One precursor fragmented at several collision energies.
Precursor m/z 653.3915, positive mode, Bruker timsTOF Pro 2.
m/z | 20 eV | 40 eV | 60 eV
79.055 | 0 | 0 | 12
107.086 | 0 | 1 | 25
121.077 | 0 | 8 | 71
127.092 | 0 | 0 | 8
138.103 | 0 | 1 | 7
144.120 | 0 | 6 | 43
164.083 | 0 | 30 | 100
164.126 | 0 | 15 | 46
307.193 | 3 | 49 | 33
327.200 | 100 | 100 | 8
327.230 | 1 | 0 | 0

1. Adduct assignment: [2M+H]+
2. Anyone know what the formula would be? C16H24F2N4O
3. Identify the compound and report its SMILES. C1CC(CCNC(=O)NC2CCc3cn[nH]c3C2)CCC1(F)F
